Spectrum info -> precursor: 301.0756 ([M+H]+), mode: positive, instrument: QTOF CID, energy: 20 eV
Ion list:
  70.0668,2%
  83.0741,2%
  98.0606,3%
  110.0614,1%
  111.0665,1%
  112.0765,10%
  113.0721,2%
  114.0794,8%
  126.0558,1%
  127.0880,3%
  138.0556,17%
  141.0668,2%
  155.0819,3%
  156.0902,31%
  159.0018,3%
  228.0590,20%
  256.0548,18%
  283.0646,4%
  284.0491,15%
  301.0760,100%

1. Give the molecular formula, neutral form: C13H14ClFN2O3
2. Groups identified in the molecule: amide, benzene ring, pyrrolidine, aryl fluoride, aryl chloride
3. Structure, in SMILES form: NC(=O)C1CCN(C(=O)COc2ccc(F)cc2Cl)C1
